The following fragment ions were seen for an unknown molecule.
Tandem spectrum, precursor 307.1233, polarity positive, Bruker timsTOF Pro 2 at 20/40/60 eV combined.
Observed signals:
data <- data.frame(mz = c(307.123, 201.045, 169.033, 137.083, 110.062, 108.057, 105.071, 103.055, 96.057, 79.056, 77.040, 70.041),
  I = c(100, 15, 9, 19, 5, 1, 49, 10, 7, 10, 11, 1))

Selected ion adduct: [M+H]+
Precursor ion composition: C14H19N4O2S+
Anyone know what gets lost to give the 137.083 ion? C8H10O2S
From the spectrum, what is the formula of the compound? C14H18N4O2S
Unsaturation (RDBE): 8
Functional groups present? sulfonamide; benzene ring; pyrrolidine
Chemical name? 3-[1-(2,4-dimethylbenzenesulfonyl)pyrrolidin-3-yl]-4H-1,2,4-triazole
Identify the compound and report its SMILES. Cc1ccc(S(=O)(=O)N2CCC(c3nnc[nH]3)C2)c(C)c1
